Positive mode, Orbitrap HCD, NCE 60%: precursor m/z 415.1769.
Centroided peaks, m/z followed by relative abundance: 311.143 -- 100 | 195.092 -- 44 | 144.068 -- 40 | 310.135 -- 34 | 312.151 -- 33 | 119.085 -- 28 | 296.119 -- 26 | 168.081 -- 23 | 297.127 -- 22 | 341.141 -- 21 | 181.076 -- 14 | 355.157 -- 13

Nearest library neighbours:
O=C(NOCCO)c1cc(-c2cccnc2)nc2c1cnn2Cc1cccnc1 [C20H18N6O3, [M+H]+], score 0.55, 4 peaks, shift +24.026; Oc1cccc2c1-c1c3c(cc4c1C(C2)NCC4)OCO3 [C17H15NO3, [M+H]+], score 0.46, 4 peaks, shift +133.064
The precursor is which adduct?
[M+H]+
Possible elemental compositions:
C24H22N4O3 (+1.0 ppm), C22H24F2N4S (+1.6 ppm), C14H28F5N2O4P (-2.6 ppm); 71 CHNOPSFCl formulas within 5 ppm
Provide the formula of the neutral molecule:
C24H22N4O3
Any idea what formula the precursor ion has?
C24H23N4O3+
Interpreted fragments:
312.151 C21H18N3+; 310.135 C21H16N3+; 296.119 C20H14N3+; 195.092 C13H11N2+; 144.068 C9H8N2+
Predicted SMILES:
c1cc(C(N)=O)cc(C)c1-n1c(CCC(=O)O)ccc1-c1ccc(-n2ccnc2)cc1
